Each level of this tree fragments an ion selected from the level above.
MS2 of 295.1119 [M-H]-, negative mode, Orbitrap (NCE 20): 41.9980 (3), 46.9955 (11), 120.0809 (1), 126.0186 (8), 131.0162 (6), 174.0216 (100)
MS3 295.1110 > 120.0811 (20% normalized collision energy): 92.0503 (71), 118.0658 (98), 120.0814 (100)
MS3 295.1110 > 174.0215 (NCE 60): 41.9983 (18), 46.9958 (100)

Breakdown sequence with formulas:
C14H19N2O3S- -(C6H9NO3S)-> C8H10N-
{"formula": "C14H20N2O3S", "smiles": "CCN(C(=O)NC(CCSC)C(=O)O)c1ccccc1"}
